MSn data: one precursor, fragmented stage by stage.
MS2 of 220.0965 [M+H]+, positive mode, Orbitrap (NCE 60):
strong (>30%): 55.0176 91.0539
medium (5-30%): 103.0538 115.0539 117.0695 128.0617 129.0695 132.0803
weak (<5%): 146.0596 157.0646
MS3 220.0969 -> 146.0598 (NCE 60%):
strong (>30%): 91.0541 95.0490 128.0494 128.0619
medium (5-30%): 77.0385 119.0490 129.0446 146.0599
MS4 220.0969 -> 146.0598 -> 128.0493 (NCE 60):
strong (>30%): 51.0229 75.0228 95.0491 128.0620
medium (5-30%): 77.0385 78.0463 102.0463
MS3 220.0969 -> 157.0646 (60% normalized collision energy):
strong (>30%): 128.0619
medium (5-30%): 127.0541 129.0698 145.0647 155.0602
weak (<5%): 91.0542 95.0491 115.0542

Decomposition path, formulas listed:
C12H14NO3+ -(C3H6O2)-> C9H8NO+ -(H2O)-> C9H6N+
C12H14NO3+ -(CH5NO2)-> C11H9O+
{"formula": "C12H13NO3", "smiles": "O=C1CCC(C(=O)O)(c2ccccc2)CN1", "name": "6-oxo-3-phenylpiperidine-3-carboxylic acid"}
